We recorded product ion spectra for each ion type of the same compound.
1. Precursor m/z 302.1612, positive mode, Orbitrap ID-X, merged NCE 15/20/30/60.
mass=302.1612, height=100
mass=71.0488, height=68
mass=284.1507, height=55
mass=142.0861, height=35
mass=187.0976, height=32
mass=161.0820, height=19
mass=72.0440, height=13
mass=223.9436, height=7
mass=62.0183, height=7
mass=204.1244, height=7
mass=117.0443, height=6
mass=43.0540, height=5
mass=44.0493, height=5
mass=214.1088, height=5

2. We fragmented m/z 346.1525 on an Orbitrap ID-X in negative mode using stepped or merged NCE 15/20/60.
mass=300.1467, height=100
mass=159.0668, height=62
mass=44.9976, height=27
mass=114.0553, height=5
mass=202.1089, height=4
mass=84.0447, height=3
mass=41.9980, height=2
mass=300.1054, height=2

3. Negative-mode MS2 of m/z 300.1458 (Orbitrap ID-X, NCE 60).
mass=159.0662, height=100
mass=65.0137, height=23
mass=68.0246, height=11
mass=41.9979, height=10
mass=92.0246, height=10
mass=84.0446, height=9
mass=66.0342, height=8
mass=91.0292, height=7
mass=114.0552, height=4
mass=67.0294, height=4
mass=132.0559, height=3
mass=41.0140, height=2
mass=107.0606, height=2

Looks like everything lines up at 301.1539 from 302.1612 as [M+H]+, 301.1543 from 346.1525 as [M+HCOO]-, 301.1531 from 300.1458 as [M-H]- neutral.
Formula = C15H19N5O2
Fragments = from the [M-H]- precursor, 159.0662 C8H7N4-; 92.0246 C4H2N3-; 84.0446 C4H6NO-; 65.0137 C3HN2-; 41.9979 CNO-
Smiles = O=C(NCCNc1cc(-n2cccc2)ncn1)C1CCCO1
